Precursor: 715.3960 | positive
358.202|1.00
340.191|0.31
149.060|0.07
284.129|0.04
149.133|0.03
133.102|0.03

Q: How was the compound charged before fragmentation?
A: [2M+H]+
Q: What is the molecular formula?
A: C21H27NO4
Q: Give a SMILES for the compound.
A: OC12CC3CC(C1)CC(CC(=O)NCc1ccc(C(=O)OC)cc1)(C3)C2
Q: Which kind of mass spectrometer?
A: Bruker timsTOF Pro 2
Q: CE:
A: stepped 20/40/60 eV
Q: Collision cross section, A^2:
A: 265.0
